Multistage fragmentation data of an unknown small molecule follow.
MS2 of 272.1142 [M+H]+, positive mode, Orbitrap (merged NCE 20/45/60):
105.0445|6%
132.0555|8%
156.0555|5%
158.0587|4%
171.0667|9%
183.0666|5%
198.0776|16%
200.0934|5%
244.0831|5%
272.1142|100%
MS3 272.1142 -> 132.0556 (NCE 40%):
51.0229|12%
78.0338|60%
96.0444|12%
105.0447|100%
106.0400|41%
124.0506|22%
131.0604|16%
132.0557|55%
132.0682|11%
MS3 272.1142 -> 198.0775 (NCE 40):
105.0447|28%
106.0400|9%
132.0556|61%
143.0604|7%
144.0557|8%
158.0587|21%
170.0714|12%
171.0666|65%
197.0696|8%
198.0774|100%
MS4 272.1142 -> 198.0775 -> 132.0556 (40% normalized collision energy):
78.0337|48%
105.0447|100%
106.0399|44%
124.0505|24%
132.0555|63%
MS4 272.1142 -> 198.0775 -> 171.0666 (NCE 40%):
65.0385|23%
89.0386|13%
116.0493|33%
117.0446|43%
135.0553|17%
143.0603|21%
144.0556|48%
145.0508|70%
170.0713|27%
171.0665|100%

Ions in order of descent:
C13H14N5O2+ -(C3H6O2)-> C10H8N5+ -(CHN)-> C9H7N4+
Formula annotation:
C13H13N5O2
Top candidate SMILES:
CCn1ncc(-c2ccnc3cc(C(=O)O)nn23)c1C
Name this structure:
7-(1-ethyl-5-methyl-1H-pyrazol-4-yl)pyrazolo[1,5-a]pyrimidine-2-carboxylic acid
